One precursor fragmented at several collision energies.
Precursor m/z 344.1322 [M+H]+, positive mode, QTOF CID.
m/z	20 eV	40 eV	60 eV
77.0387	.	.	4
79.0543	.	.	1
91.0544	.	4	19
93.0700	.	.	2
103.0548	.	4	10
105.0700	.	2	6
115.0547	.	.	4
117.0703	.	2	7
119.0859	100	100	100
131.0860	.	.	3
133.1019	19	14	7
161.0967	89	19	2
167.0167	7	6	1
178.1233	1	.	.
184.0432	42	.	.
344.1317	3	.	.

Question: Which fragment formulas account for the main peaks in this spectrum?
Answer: 184.0432 C8H10NO2S+, 161.0967 C11H13O+, 133.1019 C10H13+, 119.0859 C9H11+, 91.0544 C7H7+
Question: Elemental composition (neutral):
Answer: C19H21NO3S
Question: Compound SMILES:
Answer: Cc1ccc(CCC(=O)NC2CS(=O)(=O)c3ccccc32)c(C)c1
